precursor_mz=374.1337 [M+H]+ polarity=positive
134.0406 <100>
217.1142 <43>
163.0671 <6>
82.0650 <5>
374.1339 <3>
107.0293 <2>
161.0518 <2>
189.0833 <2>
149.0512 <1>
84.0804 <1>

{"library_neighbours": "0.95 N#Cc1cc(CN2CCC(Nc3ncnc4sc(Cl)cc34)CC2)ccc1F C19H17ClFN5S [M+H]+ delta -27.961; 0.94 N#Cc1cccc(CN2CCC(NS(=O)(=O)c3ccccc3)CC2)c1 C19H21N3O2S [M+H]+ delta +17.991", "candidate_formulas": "C27H16FN (-0.7 ppm), C10H22F2N7O2PS (+0.8 ppm), C19H20FN3O2S (+1.1 ppm), C21H21ClFNO2 (+5.2 ppm); 102 CHNOPSFCl formulas within 10 ppm", "formula": "C19H20FN3O2S", "rdbe": "11", "smiles": "N#Cc1ccc(CN2CCC(NS(=O)(=O)c3ccccc3)CC2)c(F)c1", "instrument": "Bruker timsTOF Pro 2", "collision_energy": "40 eV", "ccs": "187.0"}
